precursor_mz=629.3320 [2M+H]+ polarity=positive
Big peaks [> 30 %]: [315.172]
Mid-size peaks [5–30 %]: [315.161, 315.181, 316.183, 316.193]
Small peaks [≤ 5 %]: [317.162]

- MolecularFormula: C18H22N2O3
- Formula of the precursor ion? C36H45N4O6+
- MS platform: Bruker timsTOF Pro 2
- CE: 20 eV
- Collision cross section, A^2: 248.1
